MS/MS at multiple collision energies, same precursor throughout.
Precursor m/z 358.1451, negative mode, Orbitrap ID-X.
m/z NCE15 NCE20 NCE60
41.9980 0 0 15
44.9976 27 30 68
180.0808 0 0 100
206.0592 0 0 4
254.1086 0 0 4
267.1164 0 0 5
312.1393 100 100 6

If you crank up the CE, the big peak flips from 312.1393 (C22H18NO-) to 180.0808 (C13H10N-).
- Identify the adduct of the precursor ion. [M+HCOO]-
- Note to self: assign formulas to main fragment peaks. 312.1393 C22H18NO-; 180.0808 C13H10N-; 41.9980 CNO-
- What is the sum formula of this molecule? C22H19NO
- Tentative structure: O=C(CCc1ccccc1)Nc1ccc2c(c1)Cc1ccccc1-2
